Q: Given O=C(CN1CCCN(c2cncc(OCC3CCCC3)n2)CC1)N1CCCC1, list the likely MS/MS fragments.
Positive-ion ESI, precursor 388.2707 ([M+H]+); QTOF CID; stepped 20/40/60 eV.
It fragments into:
Dominant (over 30%)	164.083 / 388.271
Intermediate (5 to 30%)	207.125 / 289.203 / 138.067 / 152.082
Minor (up to 5%)	246.161 / 124.051 / 95.024 / 84.081 / 234.160 / 169.134 / 178.098 / 306.193 / 72.081 / 150.067 / 162.067 / 70.065 / 192.101
CCS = 198.7
